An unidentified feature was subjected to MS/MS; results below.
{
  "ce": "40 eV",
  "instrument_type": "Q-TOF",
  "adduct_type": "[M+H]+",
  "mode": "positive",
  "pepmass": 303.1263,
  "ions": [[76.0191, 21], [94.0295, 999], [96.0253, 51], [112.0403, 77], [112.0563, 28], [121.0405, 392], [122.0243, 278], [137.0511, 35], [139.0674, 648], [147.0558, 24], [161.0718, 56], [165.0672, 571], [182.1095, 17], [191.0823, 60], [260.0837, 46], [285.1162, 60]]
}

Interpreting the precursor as [M+H]+ gives M = 303.1263 - 1.0073, i.e. 302.1190 Da.
44 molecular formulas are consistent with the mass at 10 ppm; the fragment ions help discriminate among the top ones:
C13H20FN2O3P -1.8 ppm, 78%
C15H15FN4O2 +3.7 ppm, 78%
C12H19FN4O2S -7.5 ppm, 75%
Tied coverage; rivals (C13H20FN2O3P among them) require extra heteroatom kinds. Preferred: C15H15FN4O2, +3.7 ppm, RDBE 10.
Consistent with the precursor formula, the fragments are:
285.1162 C15H14FN4O+, loss of water (H2O)
191.0823 C10H11N2O2+, loss of C5H5FN2
165.0672 C8H9N2O2+, loss of C7H7FN2
139.0674 C7H8FN2+, loss of C8H8N2O2
122.0243 C6H4NO2+, loss of C9H12FN3
Fragment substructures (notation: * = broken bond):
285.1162 *c1ccnc(C(=O)N2CCN(c3ccc(F)cn3)CC2)c1
191.0823 *CCN(CC*)C(=O)c1cc(O)ccn1
122.0243 *C(=O)c1cc(O)ccn1
The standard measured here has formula C15H15FN4O2 and structure n1cc(F)ccc1N1CCN(C(=O)c2cc(O)ccn2)CC1.
